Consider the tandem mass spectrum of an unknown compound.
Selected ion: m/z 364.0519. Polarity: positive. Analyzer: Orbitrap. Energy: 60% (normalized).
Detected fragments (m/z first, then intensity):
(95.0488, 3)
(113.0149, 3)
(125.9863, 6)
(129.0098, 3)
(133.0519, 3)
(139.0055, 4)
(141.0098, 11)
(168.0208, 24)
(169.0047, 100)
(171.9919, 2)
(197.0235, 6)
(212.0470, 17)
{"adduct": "[M+H]+", "formula": "C16H14ClN3O3S", "smiles": "COc1cc(Cl)ccc1C(=O)NCCn1cnc2ccsc2c1=O"}
